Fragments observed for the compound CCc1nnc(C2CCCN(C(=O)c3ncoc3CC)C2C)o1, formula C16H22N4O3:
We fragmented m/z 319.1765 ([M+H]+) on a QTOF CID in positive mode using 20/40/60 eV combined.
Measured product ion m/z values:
124.040 750 C6H6NO2+
153.103 459 C8H13N2O+
179.119 481 C10H15N2O+
194.094 29 C9H12N3O2+
222.124 40 C11H16N3O2+
263.151 28 C13H19N4O2+
276.135 27 C14H18N3O3+
319.177 999 C16H23N4O3+
Collision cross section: 173.9
